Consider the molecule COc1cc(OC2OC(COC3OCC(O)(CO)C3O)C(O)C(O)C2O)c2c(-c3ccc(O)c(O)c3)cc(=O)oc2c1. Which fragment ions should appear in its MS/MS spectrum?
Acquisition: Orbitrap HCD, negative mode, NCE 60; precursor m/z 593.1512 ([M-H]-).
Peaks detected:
299.0543 100 C16H11O6-
284.0310 97 C15H8O6-
283.0232 15 C15H7O6-
271.0597 8 C15H11O5-
257.0442 10 C14H9O5-
256.0368 17 C14H8O5-
242.0212 7 C13H6O5-
240.0419 8 C14H8O4-
201.0182 9 C11H5O4-
200.0473 7 C12H8O3-
175.0392 7 C10H7O3-
135.0812 8
